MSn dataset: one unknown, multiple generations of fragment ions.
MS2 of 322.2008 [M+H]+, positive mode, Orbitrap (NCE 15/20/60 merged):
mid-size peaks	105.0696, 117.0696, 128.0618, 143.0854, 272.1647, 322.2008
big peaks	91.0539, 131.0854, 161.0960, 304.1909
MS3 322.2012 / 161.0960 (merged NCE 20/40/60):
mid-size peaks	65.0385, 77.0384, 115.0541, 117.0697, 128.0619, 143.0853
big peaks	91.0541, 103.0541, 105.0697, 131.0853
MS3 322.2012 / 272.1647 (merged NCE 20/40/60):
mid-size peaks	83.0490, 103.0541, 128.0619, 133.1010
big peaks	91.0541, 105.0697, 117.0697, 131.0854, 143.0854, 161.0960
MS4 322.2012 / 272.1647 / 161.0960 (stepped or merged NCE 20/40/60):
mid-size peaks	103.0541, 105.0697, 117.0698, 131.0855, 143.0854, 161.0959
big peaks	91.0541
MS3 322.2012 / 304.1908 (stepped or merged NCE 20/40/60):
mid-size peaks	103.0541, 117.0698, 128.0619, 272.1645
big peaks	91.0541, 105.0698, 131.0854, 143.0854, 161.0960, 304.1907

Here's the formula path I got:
C18H28NO4+, minus C7H15NO3 gives C11H13O+
C18H28NO4+, minus CH6O2 gives C17H22NO2+, minus C6H9NO gives C11H13O+
C18H28NO4+, minus H2O gives C18H26NO3+
Q: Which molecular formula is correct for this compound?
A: C18H27NO4
Q: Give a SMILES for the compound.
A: c1ccc(C2(C(=O)NCC(C)(O)CCOC)CCOCC2)cc1
